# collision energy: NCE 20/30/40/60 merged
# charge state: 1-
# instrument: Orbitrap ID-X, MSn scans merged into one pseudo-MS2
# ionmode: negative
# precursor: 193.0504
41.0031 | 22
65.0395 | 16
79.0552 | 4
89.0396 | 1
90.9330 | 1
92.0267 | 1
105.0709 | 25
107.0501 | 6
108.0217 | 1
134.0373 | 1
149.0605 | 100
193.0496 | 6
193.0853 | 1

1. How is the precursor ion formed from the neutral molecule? [M-H]-
2. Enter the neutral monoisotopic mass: 194.0579
3. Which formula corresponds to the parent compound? C10H10O4
4. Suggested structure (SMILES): O1CC(CC(=O)O)c2ccc(O)cc21
